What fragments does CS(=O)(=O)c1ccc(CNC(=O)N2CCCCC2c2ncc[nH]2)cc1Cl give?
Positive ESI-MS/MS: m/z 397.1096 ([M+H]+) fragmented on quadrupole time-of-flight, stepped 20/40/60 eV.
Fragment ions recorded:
strong (>30%): 84.0816 152.1195
medium (5-30%): 69.0460 178.0984 397.1102
weak (<5%): 107.0611 108.0688 135.0921
